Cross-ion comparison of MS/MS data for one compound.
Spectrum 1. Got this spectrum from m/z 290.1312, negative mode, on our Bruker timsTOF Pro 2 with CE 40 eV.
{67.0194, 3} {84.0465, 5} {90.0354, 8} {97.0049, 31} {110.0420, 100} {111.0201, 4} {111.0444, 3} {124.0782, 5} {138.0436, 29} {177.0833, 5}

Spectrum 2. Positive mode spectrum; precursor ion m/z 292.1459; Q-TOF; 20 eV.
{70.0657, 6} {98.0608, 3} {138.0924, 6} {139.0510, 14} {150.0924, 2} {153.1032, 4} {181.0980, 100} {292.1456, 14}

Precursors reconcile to 291.1385 from 290.1312 as [M-H]-, 291.1386 from 292.1459 as [M+H]+.
{"formula": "C15H18FN3O2", "fragments": "from the [M+H]+ precursor, 181.0980 C9H13N2O2+; 139.0510 C6H7N2O2+; 70.0657 C4H8N+", "smiles": "C=CCNC(=O)NC1CCCN(c2cccc(F)c2)C1=O", "name": "1-[1-(3-fluorophenyl)-2-oxopiperidin-3-yl]-3-(prop-2-en-1-yl)urea"}
